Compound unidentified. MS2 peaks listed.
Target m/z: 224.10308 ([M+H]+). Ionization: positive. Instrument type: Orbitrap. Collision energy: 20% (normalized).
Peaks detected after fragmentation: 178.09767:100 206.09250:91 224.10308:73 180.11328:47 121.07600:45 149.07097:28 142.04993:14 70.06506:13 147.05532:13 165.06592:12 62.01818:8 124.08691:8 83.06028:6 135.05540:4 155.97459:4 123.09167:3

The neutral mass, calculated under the [M+H]+ assumption, is 224.10308 - 1.0073 = 223.0958 Da.
Only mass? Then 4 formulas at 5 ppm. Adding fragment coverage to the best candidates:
C10H13N3O3 +0.5 ppm, 97%
C8H15F2N3S +1.5 ppm, 13%
C5H14ClN7O +4.3 ppm, 5%
C7H14FN3O4 -4.6 ppm, 5%
Fragment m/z 178.09767 (C9H12N3O+) is derivable from C10H13N3O3 only; C8H15F2N3S lacks the atoms for it.
Top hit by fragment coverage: C10H13N3O3 [+0.5 ppm, RDBE 6]
Sub-formulas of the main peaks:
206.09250 C10H12N3O2+, loss of water (H2O)
180.11328 C9H14N3O+, loss of carbon dioxide (CO2)
178.09767 C9H12N3O+, loss of formic acid (or H2O + CO) (CH2O2)
149.07097 C8H9N2O+, loss of C2H5NO2
121.07600 C7H9N2+, loss of C3H5NO3
Structural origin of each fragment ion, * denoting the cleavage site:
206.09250 *C(=O)C1CC(=O)N(C)C1c1cnn(C)c1
180.11328 *C1CC(=O)N(C)C1c1cnn(C)c1
178.09767 *C1CC(=O)N(C)C1c1cnn(C)c1
Formula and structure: C10H13N3O3; CN1C(=O)CC(C(=O)O)C1c1cnn(C)c1
